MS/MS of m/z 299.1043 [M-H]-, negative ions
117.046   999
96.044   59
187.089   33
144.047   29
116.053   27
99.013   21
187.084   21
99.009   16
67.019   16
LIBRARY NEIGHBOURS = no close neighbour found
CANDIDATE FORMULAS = C16H16N2O4 (+1.9 ppm), C8H21ClN6O2S (-6.5 ppm), C16H16F4O (-7.2 ppm), C9H21FN4O2S2 (+8.6 ppm), C9H21N2O7P (+9.8 ppm); 42 CHNOPSFCl formulas within 10 ppm
FORMULA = C16H16N2O4
PRECURSOR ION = C16H15N2O4-
FRAGMENTS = 187.089 C11H11N2O-
RDBE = 10
GROUPS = carboxylic acid, lactam, benzene ring
SMILES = Cc1nc(-c2cccc(N3CC(C(=O)O)CC3=O)c2)oc1C
INSTRUMENT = Bruker timsTOF Pro 2
COLLISION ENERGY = 60 eV
CCS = 184.8
